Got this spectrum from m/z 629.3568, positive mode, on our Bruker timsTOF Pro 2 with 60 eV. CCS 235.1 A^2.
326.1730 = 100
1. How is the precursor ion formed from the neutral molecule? [2M+Na]+
2. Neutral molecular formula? C18H25NO3
